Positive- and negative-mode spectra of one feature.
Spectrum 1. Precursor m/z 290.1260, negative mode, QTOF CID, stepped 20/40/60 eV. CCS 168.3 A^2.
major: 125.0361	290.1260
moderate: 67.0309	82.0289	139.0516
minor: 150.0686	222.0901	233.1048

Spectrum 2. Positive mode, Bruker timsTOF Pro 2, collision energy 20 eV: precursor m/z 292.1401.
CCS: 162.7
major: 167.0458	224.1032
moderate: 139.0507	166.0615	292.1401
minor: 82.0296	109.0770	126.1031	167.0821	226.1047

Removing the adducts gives 291.1333 from 290.1260 as [M-H]-; 291.1328 from 292.1401 as [M+H]+.
formula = C13H17N5O3
fragments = from the [M-H]- precursor, 150.0686 C7H8N3O-; 139.0516 C6H7N2O2-; 125.0361 C5H5N2O2-; 82.0289 C4H4NO-; 67.0309 C3H3N2-
name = 2-(3-methyl-2,4-dioxo-1,2,3,4-tetrahydropyrimidin-1-yl)-N-[1-(1H-pyrazol-1-yl)propan-2-yl]acetamide
smiles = CC(Cn1cccn1)NC(=O)Cn1ccc(=O)n(C)c1=O
